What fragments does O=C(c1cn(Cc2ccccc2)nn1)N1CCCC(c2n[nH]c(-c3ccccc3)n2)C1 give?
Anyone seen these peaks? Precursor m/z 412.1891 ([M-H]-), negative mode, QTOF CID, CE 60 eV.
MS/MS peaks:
| m/z | rel. int. |
|---|---|
| 157.0648 | 10 |
| 158.0721 | 9 |
| 170.0727 | 100 |
| 182.0614 | 16 |
| 183.0803 | 10 |
| 195.0673 | 2 |
| 196.0882 | 24 |
| 197.0838 | 27 |
| 221.0835 | 3 |
| 223.0996 | 6 |
| 225.1152 | 98 |
| 227.1303 | 28 |
Ion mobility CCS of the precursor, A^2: 199.7
